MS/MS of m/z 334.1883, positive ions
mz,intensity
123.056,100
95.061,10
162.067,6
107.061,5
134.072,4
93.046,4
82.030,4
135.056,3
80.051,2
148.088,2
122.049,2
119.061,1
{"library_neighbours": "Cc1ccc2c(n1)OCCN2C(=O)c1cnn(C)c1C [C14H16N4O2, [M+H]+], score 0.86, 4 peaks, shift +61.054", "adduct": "[M+H]+", "neutral_mass": "333.1801", "candidate_formulas": "C11H26F3N5OS (0.0 ppm), C16H23N5O3 (+2.8 ppm), C14H25F2N5S (+3.5 ppm); 22 CHNOPSFCl formulas within 10 ppm", "formula": "C16H23N5O3", "precursor_ion": "C16H24N5O3+", "fragments": "162.067 C8H8N3O+; 123.056 C6H7N2O+; 95.061 C5H7N2+", "smiles": "COC1CCN(Cc2cn(C)nc2C(=O)N(C)Cc2ccon2)C1", "instrument": "Bruker timsTOF Pro 2", "collision_energy": "60 eV"}
